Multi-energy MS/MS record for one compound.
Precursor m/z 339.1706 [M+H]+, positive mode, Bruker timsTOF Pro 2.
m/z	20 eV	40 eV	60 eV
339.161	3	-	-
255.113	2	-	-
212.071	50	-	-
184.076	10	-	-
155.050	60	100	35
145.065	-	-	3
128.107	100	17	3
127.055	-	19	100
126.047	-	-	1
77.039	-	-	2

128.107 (C7H14NO+) dominates at low energy and 127.055 (C10H7+) at high energy.
Question: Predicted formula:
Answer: C20H22N2O3
Question: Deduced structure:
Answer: O=C(NCC(=O)N1CCOCC12CCC2)c1ccc2ccccc2c1
